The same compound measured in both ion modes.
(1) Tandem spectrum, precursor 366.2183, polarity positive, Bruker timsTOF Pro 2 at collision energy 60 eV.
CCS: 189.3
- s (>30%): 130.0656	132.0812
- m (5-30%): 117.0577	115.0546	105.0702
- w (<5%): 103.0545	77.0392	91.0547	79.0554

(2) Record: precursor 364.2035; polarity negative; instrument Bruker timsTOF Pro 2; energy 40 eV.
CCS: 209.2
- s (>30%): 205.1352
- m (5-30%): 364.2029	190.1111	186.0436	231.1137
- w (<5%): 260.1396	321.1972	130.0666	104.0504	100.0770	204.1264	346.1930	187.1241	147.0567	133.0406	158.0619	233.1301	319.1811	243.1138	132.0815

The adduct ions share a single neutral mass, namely 365.2110 from 366.2183 as [M+H]+; 365.2108 from 364.2035 as [M-H]-.
Deduce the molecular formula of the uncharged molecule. C22H27N3O2. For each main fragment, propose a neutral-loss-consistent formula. from the [M+H]+ precursor, 132.0812 C9H10N+; 130.0656 C9H8N+; 117.0577 C8H7N+; 115.0546 C9H7+; 105.0702 C8H9+. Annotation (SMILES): Cc1ccc(NC(=O)C2Cc3ccccc3CN2)cc1NC(=O)C(C)(C)C.
